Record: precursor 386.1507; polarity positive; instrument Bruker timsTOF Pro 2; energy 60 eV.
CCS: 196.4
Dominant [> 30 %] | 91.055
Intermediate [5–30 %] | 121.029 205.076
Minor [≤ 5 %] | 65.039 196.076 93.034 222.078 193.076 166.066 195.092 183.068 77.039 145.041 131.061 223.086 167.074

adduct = [M+H]+
neutral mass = 385.1426
precursor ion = C23H20N3O3+
fragments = 205.076 C14H9N2+, 196.076 C13H10NO+, 121.029 C7H5O2+, 91.055 C7H7+, 65.039 C5H5+
diagnostic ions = 91.055 = benzyl/tropylium; 77.039 = phenyl
formula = C23H19N3O3
rdbe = 16
groups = amide, nitrile, benzene ring
smiles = N#Cc1ccccc1NC(=O)COc1cccc(C(=O)NCc2ccccc2)c1
